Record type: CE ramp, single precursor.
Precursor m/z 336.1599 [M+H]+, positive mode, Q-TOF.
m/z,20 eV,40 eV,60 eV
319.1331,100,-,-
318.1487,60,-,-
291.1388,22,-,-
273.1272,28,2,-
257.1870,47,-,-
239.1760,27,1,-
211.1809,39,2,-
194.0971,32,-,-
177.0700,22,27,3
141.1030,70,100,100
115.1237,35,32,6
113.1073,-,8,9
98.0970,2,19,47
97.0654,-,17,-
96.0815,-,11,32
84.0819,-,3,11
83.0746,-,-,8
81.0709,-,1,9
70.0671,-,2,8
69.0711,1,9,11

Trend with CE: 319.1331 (C13H23N2O5S+) dominant early, 141.1030 (C7H13N2O+) dominant late.
1. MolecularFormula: C13H25N3O5S
2. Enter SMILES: CCC(CC)(C(=O)O)C(=O)N1CCCC(CNS(N)(=O)=O)C1
